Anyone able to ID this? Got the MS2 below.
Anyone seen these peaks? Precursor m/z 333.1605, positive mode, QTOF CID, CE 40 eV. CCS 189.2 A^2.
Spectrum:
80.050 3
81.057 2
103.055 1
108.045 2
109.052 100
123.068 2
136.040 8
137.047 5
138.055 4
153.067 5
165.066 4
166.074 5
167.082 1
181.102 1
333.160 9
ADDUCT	[M+H]+
NEUTRAL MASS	332.1525
PRECURSOR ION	C21H21N2O2+
FRAGMENTS	166.074 C8H10N2O2+, 136.040 C7H6NO2+, 109.052 C6H7NO+
FORMULA	C21H20N2O2
RDBE	13
GROUPS	amide, benzene ring, pyridine
SMILES	Cn1cc(C(=O)NCC(c2ccccc2)c2ccccc2)ccc1=O
